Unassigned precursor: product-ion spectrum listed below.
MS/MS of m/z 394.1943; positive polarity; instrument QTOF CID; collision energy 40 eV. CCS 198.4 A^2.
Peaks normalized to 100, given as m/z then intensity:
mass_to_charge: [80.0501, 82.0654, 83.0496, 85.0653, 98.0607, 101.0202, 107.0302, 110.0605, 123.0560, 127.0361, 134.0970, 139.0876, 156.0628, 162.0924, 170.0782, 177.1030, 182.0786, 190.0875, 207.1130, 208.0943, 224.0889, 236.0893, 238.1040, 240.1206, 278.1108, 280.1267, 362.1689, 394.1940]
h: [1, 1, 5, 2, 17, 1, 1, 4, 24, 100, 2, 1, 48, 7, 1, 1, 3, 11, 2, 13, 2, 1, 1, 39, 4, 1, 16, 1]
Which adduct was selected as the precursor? [M+H]+. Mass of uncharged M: 393.1864. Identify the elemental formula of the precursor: C20H26F2N3O3+. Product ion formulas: 362.1689 C19H22F2N3O2+; 240.1206 C13H16F2NO+; 208.0943 C12H12F2N+; 156.0628 C8H8F2N+; 127.0361 C7H5F2+. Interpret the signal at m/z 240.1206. C13H16F2NO+. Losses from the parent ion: CH4O (methanol) to 362.1689. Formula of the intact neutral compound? C20H25F2N3O3. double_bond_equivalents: 9. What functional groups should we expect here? methoxy; tertiary amine; benzene ring; piperidine; aryl fluoride. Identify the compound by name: 1-[(2,5-difluorophenyl)methyl]-4-methoxy-4-[3-(oxan-4-yl)-1,2,4-oxadiazol-5-yl]piperidine. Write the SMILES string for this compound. COC1(c2nc(C3CCOCC3)no2)CCN(Cc2cc(F)ccc2F)CC1.
